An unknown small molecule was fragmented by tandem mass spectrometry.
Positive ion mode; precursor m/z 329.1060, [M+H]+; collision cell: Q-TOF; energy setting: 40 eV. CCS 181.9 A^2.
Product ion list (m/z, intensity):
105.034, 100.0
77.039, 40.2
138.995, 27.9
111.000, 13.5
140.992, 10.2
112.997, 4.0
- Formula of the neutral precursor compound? C18H17ClN2O2
- Moieties: amide; benzene ring; piperazine; aryl chloride
- Identify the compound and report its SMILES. O=C(c1ccccc1)N1CCN(C(=O)c2cccc(Cl)c2)CC1
